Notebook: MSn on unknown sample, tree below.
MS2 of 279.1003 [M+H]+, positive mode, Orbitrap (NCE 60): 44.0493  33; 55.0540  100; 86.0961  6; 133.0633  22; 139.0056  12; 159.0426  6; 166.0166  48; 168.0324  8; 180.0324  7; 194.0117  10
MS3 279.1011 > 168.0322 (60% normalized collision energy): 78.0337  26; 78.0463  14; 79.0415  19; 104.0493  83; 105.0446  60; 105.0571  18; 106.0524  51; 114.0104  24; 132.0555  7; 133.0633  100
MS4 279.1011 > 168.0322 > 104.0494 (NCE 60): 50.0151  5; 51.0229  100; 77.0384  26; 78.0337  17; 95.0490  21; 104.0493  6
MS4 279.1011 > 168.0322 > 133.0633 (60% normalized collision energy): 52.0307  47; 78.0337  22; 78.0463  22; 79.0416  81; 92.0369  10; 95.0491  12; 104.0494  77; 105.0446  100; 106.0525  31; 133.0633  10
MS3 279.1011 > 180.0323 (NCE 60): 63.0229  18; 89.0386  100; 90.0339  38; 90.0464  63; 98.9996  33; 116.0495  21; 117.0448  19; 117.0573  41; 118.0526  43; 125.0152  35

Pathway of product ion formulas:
C13H16ClN4O+ -(C6H9NO)-> C7H7ClN3+ -(Cl)-> C7H7N3+
- Top-ranked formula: C13H15ClN4O
- Putative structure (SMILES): CN(CC1CC1)C(=O)Nc1ccc(Cl)c2cn[nH]c12
